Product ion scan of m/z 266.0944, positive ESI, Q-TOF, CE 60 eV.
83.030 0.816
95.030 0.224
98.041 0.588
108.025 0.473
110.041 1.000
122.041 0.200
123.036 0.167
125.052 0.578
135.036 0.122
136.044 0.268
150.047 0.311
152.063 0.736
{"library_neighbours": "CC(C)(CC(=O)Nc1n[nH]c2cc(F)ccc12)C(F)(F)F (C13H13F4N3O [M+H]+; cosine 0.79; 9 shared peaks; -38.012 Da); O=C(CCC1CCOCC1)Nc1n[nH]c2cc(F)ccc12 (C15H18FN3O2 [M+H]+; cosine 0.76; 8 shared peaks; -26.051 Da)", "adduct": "[M+H]+", "formula": "C12H12FN3O3", "precursor_ion": "C12H13FN3O3+", "fragments": "152.063 C7H7FN3+; 150.047 C7H5FN3+; 136.044 C7H5FN2+; 135.036 C7H4FN2+", "smiles": "O=C(O)CCCC(=O)Nc1n[nH]c2cc(F)ccc12"}
